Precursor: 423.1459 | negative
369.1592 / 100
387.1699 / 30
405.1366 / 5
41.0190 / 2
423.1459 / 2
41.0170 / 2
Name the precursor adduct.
[M+Cl]-
Elemental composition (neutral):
C17H24BF3N2O4
DBE:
6
Compound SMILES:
CC(C)CC(NC(=O)C(C)(C)NC(=O)c1ccccc1C(F)(F)F)B(O)O
Instrument:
Orbitrap ID-X
Energy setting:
NCE 20%
